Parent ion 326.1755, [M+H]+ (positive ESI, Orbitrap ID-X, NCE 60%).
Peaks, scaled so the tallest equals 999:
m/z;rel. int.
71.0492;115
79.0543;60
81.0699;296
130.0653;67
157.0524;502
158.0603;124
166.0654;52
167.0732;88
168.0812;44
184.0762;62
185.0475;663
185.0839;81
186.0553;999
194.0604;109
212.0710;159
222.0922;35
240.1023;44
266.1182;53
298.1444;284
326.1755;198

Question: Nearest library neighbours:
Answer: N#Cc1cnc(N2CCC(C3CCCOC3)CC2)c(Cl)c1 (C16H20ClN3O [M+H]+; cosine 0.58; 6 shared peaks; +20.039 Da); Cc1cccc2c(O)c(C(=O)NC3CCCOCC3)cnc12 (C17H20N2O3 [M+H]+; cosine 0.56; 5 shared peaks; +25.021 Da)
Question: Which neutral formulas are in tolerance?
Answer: C13H29ClN3O2P (-1.1 ppm), C20H23NO3 (+1.3 ppm), C17H24FNO4 (-2.2 ppm), C10H21F2N7O3 (+2.6 ppm), C15H24ClN5O (+4.0 ppm); 14 CHNOPSFCl formulas within 5 ppm
Question: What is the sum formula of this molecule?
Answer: C20H23NO3
Question: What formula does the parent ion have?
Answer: C20H24NO3+
Question: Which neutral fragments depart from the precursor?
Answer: C2H4 (ethylene) to 298.1444
Question: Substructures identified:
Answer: ketone; methoxy; benzene ring; pyridine
Question: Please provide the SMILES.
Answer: c12cc3cc(C(=O)C4CCC(OC)CC4)ccc3nc1OCCC2
